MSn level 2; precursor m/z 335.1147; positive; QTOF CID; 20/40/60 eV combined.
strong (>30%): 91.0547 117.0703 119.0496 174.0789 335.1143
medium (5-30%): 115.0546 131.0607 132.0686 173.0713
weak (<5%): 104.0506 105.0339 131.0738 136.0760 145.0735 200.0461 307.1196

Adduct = [M+H]+
Formula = C18H14N4O3
Smiles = Cc1cccc(-c2nnc(COc3cccc(-c4nnco4)c3)o2)c1
Name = 2-(3-methylphenyl)-5-{[3-(1,3,4-oxadiazol-2-yl)phenoxy]methyl}-1,3,4-oxadiazole
